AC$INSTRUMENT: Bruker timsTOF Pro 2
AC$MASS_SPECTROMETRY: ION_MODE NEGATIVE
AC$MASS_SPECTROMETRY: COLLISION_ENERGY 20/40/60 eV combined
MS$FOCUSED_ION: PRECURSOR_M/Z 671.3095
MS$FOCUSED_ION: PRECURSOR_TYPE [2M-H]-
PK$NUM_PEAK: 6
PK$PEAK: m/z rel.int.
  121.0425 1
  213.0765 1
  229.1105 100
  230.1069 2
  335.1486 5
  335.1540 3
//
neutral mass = 336.1586
formula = C19H20N4O2
precursor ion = C38H39N8O4-
fragments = 229.1105 C12H13N4O-
name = 6-ethyl-2-(6-{[(4-hydroxyphenyl)methyl](methyl)amino}pyridin-3-yl)-3,4-dihydropyrimidin-4-one
smiles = CCc1cc(=O)[nH]c(-c2ccc(N(C)Cc3ccc(O)cc3)nc2)n1
